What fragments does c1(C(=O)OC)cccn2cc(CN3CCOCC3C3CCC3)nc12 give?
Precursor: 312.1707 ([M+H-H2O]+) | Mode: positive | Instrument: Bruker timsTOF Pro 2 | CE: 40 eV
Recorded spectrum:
strong (>30%): 157.0768 185.0955
medium (5-30%): 95.0498 129.0457 145.0768 172.0872 200.1187
weak (<5%): 67.0552 130.0660 132.0815 133.0762 144.0815 171.0920 184.0890 188.1183 214.0996
